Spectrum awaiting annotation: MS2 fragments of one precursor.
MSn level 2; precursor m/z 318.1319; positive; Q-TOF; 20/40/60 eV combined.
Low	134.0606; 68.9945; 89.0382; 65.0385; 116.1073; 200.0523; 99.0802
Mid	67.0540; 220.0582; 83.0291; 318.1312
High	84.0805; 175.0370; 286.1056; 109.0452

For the [M+H]+ case the neutral comes to 318.1319 - 1.0073 = 317.1246 Da.
46 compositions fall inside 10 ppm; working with C15H18F3NO3 (+2.4 ppm; RDBE 6).
Fragments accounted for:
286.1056 C14H15F3NO2+, loss of methanol (CH4O)
220.0582 C9H9F3NO2+, loss of C6H10O
175.0370 C8H6F3O+, loss of C7H13NO2
84.0805 C5H10N+, loss of C10H9F3O3
68.9945 CF3+, loss of C14H19NO3
67.0540 C5H7+, loss of C10H12F3NO3
Structure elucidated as COCC1CCC1NC(=O)Cc1cccc(OC(F)(F)F)c1; its formula is C15H18F3NO3.
